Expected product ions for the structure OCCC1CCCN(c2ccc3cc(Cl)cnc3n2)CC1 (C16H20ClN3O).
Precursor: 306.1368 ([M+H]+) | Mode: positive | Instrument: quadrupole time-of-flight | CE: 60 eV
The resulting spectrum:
m/z 79.0555 intensiteit 3 = C6H7+, m/z 135.9955 intensiteit 10, m/z 152.0146 intensiteit 4, m/z 153.0226 intensiteit 4, m/z 163.0069 intensiteit 100 = C8H4ClN2+, m/z 165.0218 intensiteit 13 = C8H6ClN2+, m/z 178.0254 intensiteit 10, m/z 180.0333 intensiteit 28 = C8H7ClN3+, m/z 191.0379 intensiteit 3 = C10H8ClN2+, m/z 192.0336 intensiteit 54 = C9H7ClN3+, m/z 204.0333 intensiteit 17 = C10H7ClN3+, m/z 206.0488 intensiteit 13 = C10H9ClN3+, m/z 215.0376 intensiteit 2 = C12H8ClN2+, m/z 217.0404 intensiteit 2, m/z 218.0489 intensiteit 10 = C11H9ClN3+, m/z 220.0644 intensiteit 2 = C11H11ClN3+, m/z 232.0636 intensiteit 2 = C12H11ClN3+
CCS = 171.0
